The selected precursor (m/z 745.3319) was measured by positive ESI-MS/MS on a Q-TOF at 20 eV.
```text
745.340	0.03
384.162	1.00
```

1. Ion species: [2M+Na]+
2. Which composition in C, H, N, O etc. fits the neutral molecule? C20H27NO3S
3. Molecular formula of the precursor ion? C40H54N2NaO6S2+
